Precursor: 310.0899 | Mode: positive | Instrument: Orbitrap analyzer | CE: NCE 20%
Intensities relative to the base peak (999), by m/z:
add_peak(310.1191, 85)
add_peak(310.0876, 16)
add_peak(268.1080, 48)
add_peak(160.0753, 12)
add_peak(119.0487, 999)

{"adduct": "[M+H-H2O]+", "neutral_mass": "327.0929", "candidate_formulas": "C16H11F2N5O (+0.1 ppm), C9H19FN5O3PS (+0.5 ppm), C18H17NO3S (+0.8 ppm), C11H17N7OS2 (-1.3 ppm), C13H12F3N5O2 (-3.4 ppm); 33 CHNOPSFCl formulas within 5 ppm", "formula": "C18H17NO3S", "smiles": "Cc1ccccc1C(=O)NCC(O)c1ccc(-c2ccsc2)o1"}
